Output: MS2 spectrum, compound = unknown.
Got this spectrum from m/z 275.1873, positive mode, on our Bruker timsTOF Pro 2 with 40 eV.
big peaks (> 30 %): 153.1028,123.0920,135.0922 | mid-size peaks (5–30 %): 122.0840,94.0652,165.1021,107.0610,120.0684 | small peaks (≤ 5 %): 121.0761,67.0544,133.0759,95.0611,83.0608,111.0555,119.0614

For [M+H]+ the neutral molecule weighs 275.1873 - 1.0073 = 274.1800.
The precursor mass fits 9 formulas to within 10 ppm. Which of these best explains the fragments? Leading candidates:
C12H23FN4O2 -1.8 ppm, 77%
C15H22N4O +2.4 ppm, 100%
C13H27N2O2P -3.6 ppm, 76%
The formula C15H22N4O best accounts for the observed fragments, at +2.4 ppm and RDBE 7.
Product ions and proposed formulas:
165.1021 C9H13N2O+, loss of C6H10N2
153.1028 C8H13N2O+, loss of C7H10N2
135.0922 C8H11N2+, loss of C7H12N2O
123.0920 C7H11N2+, loss of C8H12N2O
122.0840 C7H10N2+, loss of C8H13N2O
107.0610 C6H7N2+, loss of C9H16N2O
94.0652 C6H8N+, loss of C9H15N3O
Fragmentation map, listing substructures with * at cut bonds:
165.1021 *CC1CCOC1c1nccn1C
153.1028 *C1CCOC1c1nccn1C
135.0922 *C(*)CNCC1(C#N)CCC1
123.0920 *CNCC1(C#N)CCC1
So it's Cn1ccnc1C1OCCC1CNCC1(C#N)CCC1, which fits C15H22N4O.
